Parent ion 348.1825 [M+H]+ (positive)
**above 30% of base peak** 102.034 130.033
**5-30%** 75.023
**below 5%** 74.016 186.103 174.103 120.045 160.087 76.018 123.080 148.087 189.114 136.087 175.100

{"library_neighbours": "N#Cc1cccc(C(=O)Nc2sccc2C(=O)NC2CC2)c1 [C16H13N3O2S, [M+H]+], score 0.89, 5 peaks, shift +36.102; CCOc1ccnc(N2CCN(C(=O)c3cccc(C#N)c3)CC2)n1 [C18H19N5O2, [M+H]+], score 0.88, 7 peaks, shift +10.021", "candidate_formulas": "C20H21N5O (+1.8 ppm), C19H26ClN3O (-3.5 ppm), C9H23F2N7O5 (+6.8 ppm), C17H31ClNO2P (-8.3 ppm); 39 CHNOPSFCl formulas within 10 ppm", "formula": "C20H21N5O", "fragments": "102.034 C7H4N+; 75.023 C6H3+", "smiles": "N#Cc1cccc(C(=O)N2CC(c3nc(C4CC4)n[nH]3)C(C3CC3)C2)c1", "instrument": "Bruker timsTOF Pro 2", "collision_energy": "60 eV", "ccs": "189.5"}
